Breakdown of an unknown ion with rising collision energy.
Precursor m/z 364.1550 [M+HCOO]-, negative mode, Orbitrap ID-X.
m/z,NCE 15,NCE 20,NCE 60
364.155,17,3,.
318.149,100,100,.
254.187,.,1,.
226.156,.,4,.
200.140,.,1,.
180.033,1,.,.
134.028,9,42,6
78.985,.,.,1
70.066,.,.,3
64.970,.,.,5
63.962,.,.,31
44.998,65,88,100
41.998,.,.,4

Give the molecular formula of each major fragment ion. 318.149 C13H24N3O4S-, 134.028 C4H8NO2S-, 63.962 O2S-. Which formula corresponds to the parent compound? C13H25N3O4S. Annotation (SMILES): CC1(C)COCCN1CCNC(=O)N1CCS(=O)(=O)CC1.
